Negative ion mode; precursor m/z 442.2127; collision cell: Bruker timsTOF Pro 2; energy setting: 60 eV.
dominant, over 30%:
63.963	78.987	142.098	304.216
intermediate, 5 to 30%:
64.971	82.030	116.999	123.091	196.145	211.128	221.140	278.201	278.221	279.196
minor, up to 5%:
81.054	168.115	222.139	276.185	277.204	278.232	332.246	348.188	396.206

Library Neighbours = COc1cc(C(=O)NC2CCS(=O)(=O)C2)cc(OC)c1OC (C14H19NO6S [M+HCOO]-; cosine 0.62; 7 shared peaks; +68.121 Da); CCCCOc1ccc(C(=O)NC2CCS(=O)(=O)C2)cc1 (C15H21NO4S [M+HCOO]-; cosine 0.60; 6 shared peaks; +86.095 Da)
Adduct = [M+HCOO]-
Formula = C18H31N5O3S
Fragments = 304.216 C16H26N5O-, 196.145 C10H18N3O-, 142.098 C6H12N3O-, 123.091 C7H11N2-, 82.030 C4H4NO-, 78.987 CH3O2S-, 64.971 HO2S-, 63.963 O2S-
Groups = amide, sulfone, tertiary amine, piperazine, pyrazole
Smiles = CC(C)(C)n1cc(CN2CCN(CC(=O)NC3CCS(=O)(=O)C3)CC2)cn1
